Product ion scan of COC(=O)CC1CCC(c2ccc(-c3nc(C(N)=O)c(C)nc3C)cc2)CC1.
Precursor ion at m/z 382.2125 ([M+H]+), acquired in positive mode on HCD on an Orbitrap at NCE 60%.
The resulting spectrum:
55.0540 [35] "C4H7+"
67.0539 [200] "C5H7+"
79.0538 [239] "C6H7+"
81.0695 [1000] "C6H9+"
93.0696 [62] "C7H9+"
95.0852 [941] "C7H11+"
105.0696 [73] "C8H9+"
113.0957 [47] "C7H13O+"
129.0695 [116] "C10H9+"
168.0683 [44]
178.0776 [30]
183.0916 [396] "C12H11N2+"
185.1071 [35] "C12H13N2+"
193.1011 [65]
195.0917 [184] "C13H11N2+"
195.1167 [77]
